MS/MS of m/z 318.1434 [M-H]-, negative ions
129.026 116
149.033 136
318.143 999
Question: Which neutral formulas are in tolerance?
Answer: C14H20F3N3O2 (-0.3 ppm), C12H17N9O2 (+0.5 ppm), C16H24ClF2NO (-2.4 ppm), C17H19F2N3O (+3.3 ppm), C7H17F4N9O (+4.6 ppm); 15 CHNOPSFCl formulas within 5 ppm
Question: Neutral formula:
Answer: C14H20F3N3O2
Question: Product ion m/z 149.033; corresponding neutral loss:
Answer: C9H15NO2
Question: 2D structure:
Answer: CC1(C)CC(NC(=O)Cn2ccc(C(F)(F)F)n2)C(C)(C)O1
Question: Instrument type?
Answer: Orbitrap ID-X
Question: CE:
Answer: NCE 20%
